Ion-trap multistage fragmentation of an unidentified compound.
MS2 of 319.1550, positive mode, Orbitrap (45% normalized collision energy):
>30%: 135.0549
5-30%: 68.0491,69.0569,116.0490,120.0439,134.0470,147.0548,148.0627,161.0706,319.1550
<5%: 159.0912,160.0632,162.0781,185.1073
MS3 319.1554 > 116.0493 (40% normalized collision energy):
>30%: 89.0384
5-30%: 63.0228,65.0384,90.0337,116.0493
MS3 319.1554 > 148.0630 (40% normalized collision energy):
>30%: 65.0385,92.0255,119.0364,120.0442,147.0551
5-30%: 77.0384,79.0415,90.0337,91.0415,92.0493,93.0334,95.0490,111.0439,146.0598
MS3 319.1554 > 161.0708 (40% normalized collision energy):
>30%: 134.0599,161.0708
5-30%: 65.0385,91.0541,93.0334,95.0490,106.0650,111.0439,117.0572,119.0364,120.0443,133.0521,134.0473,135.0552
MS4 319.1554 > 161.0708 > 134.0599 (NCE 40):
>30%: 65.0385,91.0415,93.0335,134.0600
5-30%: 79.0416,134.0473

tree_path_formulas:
C19H19N4O+ -(C11H13N3O)-> C8H6N+
C19H19N4O+ -(C11H11N2)-> C8H8N2O+
C19H19N4O+ -(C10H10N2)-> C9H9N2O+ -(CHN)-> C8H8NO+
- Determine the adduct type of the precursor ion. [M+H]+
- Formula: C19H18N4O
- Molecular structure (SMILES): N#Cc1cccc(CN2CCN(c3nc4ccccc4o3)CC2)c1
